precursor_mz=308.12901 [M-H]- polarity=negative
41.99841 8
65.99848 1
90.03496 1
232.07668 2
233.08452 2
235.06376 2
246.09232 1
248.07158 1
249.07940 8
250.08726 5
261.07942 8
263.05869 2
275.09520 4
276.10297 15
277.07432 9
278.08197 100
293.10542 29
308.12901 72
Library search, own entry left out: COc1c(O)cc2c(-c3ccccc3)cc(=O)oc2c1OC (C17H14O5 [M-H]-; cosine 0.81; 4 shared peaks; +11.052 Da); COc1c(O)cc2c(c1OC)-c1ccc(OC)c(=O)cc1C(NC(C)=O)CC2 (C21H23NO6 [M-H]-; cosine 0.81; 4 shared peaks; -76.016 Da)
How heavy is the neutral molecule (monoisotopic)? 309.1365
Formula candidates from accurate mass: C19H19NO3 (-0.7 ppm), C11H23N3O5S (+1.4 ppm), C11H21ClFN5O2 (-1.6 ppm), C12H16FN7O2 (+4.3 ppm); 18 CHNOPSFCl formulas within 5 ppm
Proposed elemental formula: C19H19NO3
MS2 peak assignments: 293.10542 C18H15NO3-; 278.08197 C17H12NO3-; 277.07432 C17H11NO3-; 276.10297 C18H14NO2-; 249.07940 C16H11NO2-
Give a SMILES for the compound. COc1ccc2c(=O)c(-c3c(C)cc(C)cc3C)c(O)[nH]c2c1
Which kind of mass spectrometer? Orbitrap ID-X, MSn scans merged into one pseudo-MS2
Which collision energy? merged NCE 20/40/45/60
